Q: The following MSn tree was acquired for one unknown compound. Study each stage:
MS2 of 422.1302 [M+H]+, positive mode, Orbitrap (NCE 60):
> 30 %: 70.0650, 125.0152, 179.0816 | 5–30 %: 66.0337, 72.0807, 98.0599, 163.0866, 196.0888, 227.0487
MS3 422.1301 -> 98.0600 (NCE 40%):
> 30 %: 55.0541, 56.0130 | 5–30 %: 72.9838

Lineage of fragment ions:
C20H25ClN3O3S+ -(C15H17ClN2O2S)-> C5H8NO+
Question: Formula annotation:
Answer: C20H24ClN3O3S
Question: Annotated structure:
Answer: O=C(c1cc(S(=O)(=O)N2CCCC2Cc2ccccc2Cl)c[nH]1)N1CCCC1
